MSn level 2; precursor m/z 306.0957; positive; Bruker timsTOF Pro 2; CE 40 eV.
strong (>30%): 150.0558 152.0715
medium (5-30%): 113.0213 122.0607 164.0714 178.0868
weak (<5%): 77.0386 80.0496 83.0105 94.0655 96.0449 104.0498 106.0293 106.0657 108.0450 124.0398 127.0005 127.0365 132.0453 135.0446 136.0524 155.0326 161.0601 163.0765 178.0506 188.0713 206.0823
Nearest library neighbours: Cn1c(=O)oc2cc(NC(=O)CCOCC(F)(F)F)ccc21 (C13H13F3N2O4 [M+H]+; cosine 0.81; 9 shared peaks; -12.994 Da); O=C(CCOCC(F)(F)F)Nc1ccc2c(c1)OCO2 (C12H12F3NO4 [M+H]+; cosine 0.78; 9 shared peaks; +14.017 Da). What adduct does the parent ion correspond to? [M+H]+. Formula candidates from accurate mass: C13H14F3NO4 (+3.1 ppm), C11H16F5NOS (+3.8 ppm), C8H12F5N5O2 (-8.8 ppm), C8H17F2N3O5S (+8.9 ppm); 47 CHNOPSFCl formulas within 10 ppm. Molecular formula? C13H14F3NO4. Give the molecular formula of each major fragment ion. 178.0868 C10H12NO2+; 113.0213 C3H4F3O+; 104.0498 C7H6N+; 96.0449 C5H6NO+; 83.0105 C2H2F3+. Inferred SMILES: O=C(CCOCC(F)(F)F)Nc1ccc2c(c1)OCCO2. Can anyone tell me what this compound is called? N-(2,3-dihydro-1,4-benzodioxin-6-yl)-3-(2,2,2-trifluoroethoxy)propanamide.
